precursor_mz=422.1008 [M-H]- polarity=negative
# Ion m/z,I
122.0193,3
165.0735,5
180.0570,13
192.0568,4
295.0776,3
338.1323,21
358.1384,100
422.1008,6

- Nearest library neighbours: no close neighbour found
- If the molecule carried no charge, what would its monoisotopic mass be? 423.1087
- What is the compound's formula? C19H22FN3O3S2
- Functional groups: amide, aniline nitrogen, sulfonamide, thioether, benzene ring, aryl fluoride
- What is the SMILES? CC(C)Sc1ccc(CC(=O)Nc2cc3c(cc2F)N(C)S(=O)(=O)N3C)cc1
- MS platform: Orbitrap ID-X
- CE: NCE 15%
